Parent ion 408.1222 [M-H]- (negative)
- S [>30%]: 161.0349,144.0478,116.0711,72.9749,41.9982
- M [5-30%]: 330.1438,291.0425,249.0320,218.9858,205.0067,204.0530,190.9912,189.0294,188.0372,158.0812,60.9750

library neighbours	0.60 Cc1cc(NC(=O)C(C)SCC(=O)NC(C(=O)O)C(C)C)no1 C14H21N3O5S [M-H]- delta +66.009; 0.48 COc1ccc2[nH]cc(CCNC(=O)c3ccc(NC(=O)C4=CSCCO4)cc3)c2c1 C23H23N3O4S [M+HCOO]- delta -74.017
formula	C18H23N3O6S
smiles	C(SCC(=O)NC(C(=O)O)C(C)C)c1nc(=O)c2cc(OC)c(OC)cc2[nH]1
name	rac-(2S)-2-[[2-[(6,7-dimethoxy-4-oxo-3H-quinazolin-2-yl)methylsulfanyl]acetyl]amino]-3-methyl-butanoic acid
instrument	Orbitrap ID-X, MSn scans merged into one pseudo-MS2
collision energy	merged NCE 20/30/40/60
